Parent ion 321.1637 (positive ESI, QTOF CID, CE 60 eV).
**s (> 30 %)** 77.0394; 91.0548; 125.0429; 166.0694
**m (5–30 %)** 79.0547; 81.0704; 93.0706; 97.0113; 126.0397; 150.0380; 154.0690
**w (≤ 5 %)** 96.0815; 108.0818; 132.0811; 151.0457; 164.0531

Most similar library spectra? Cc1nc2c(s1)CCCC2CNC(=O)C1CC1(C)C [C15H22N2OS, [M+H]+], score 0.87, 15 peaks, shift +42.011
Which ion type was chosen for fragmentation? [M+H]+
Candidate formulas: C14H25FN2O3S (-1.8 ppm), C17H24N2O2S (+1.8 ppm), C12H19F3N6O (-2.6 ppm); 34 CHNOPSFCl formulas within 10 ppm
Q: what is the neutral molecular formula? C17H24N2O2S
Fragment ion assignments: 166.0694 C9H12NS+; 91.0548 C7H7+; 77.0394 C6H5+
What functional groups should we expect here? amide; thiazole
Report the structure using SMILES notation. Cc1nc2c(s1)CCCC2CNC(=O)C1CC12CCOCC2
Which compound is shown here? N-[(2-methyl-4,5,6,7-tetrahydro-1,3-benzothiazol-4-yl)methyl]-6-oxaspiro[2.5]octane-1-carboxamide
